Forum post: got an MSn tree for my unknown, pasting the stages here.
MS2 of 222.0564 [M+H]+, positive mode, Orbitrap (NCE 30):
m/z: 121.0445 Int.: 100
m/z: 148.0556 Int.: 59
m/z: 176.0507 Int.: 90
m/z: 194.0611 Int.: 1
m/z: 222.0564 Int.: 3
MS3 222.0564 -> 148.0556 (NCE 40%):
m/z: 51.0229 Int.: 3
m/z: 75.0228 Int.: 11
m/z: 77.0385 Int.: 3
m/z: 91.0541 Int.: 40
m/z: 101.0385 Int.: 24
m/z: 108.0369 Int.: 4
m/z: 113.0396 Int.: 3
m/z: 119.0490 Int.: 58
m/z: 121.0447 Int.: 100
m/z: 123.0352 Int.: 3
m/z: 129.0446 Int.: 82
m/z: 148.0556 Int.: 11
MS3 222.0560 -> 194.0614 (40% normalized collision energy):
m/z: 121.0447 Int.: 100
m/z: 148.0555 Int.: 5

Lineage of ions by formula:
C11H9FNO3+ -(C2H2O3)-> C9H7FN+
C11H9FNO3+ -(CO)-> C10H9FNO2+
- Which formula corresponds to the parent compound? C11H8FNO3
- 2D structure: O=C(O)Cc1coc(-c2ccc(F)cc2)n1
- Which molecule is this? 2-[2-(4-fluorophenyl)-1,3-oxazol-4-yl]acetic acid
